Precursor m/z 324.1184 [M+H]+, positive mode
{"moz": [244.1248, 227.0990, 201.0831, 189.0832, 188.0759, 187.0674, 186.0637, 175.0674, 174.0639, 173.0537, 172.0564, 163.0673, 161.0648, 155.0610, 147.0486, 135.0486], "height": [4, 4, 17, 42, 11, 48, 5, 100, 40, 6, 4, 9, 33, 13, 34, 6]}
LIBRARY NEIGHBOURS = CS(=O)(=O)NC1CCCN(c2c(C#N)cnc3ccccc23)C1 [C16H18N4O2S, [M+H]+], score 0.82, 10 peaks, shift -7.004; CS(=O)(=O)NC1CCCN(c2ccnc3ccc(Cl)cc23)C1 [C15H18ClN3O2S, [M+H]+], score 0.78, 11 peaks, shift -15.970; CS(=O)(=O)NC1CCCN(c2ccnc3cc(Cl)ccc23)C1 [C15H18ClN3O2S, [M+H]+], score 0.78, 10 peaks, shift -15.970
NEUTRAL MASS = 323.1104
FORMULA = C15H18FN3O2S
SMILES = CS(=O)(=O)NC1CCCN(c2ccnc3cc(F)ccc23)C1
INSTRUMENT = Bruker timsTOF Pro 2
COLLISION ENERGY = 60 eV
CCS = 167.4
